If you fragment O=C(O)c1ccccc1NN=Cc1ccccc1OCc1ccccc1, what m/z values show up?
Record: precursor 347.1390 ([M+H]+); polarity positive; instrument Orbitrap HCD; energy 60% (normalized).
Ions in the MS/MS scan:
>30%:
91.054 [C7H7+]
5-30%:
106.065 [C7H8N+] / 137.047 [C7H7NO2+]
<5%:
65.038 [C5H5+] / 180.080 [C13H10N+] / 181.064 [C13H9O+] / 208.075 [C14H10NO+] / 221.070 [C14H9N2O+]
